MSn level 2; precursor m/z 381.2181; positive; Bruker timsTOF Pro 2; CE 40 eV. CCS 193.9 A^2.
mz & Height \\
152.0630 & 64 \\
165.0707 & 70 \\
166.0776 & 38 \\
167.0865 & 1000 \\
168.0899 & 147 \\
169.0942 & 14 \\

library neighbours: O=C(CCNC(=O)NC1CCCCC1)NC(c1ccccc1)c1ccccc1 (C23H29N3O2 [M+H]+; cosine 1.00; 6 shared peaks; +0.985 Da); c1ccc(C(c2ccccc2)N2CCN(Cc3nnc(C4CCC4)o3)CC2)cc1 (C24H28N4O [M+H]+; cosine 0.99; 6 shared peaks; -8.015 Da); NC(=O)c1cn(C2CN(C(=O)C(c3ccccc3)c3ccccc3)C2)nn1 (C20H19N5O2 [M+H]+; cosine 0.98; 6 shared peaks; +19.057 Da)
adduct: [M+H]+
formula: C23H28N2O3
rdbe: 11
smiles: COC(=O)C1CCN(C(=O)CN(C)C(c2ccccc2)c2ccccc2)CC1
